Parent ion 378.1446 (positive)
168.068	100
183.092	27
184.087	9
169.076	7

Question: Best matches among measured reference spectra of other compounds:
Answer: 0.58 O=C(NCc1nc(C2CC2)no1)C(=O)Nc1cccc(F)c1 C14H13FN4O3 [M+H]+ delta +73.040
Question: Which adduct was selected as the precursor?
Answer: [M+H]+
Question: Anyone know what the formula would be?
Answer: C21H19N3O4
Question: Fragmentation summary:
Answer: 184.087 C11H10N3+, 169.076 C11H9N2+, 168.068 C11H8N2+
Question: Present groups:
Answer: amide, benzene ring, pyridine
Question: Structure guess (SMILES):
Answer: CC(Oc1ccc2c(c1)OCO2)C(=O)NCc1cccnc1-c1ccncc1
Question: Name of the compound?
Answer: N-([2,4'-bipyridin]-3-ylmethyl)-2-(benzo[d][1,3]dioxol-5-yloxy)propanamide
Question: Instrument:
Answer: Orbitrap ID-X
Question: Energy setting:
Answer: NCE 60
